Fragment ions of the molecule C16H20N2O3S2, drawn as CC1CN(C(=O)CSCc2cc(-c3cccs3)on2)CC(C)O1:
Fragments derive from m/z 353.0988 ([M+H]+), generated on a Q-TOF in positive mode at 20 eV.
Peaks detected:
{"moz": [237.9997, 353.0995, 210.0049, 239.9959, 116.1077, 202.0899, 212.0013], "RelativeIntensity": [100, 31, 30, 10, 4, 3, 3], "ion": ["C10H8NO2S2+", "C16H21N2O3S2+", "C9H8NOS2+", "", "C6H14NO+", "C9H16NO2S+", ""]}
